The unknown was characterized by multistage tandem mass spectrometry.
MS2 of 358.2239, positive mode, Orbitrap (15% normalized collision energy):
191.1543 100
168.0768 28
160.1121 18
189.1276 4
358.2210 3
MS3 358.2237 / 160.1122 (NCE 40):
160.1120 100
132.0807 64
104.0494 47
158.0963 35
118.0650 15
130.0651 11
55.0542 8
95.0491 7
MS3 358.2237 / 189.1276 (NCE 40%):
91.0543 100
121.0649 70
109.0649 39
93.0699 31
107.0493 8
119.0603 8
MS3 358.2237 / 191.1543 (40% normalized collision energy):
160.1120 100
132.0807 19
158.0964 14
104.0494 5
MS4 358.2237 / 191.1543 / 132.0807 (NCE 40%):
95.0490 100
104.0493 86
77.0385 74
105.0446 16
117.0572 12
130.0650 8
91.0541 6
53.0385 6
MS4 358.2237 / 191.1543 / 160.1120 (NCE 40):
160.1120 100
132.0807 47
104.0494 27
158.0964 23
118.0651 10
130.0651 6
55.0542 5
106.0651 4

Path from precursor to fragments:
C19H28N5O2+, minus C8H14N4O2 gives C11H14N+
C19H28N5O2+, minus C7H9N3O2 gives C12H19N2+, minus C3H9N gives C9H10N+
C19H28N5O2+, minus C7H9N3O2 gives C12H19N2+, minus CH5N gives C11H14N+
Ionization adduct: [M+H]+
Composition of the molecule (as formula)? C19H27N5O2
Compound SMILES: COCCn1ccc(NC(=O)N(C)C2CCCN(c3ccccc3)C2)n1
Substance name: 3-[1-(2-methoxyethyl)-1H-pyrazol-3-yl]-1-methyl-1-(1-phenylpiperidin-3-yl)urea
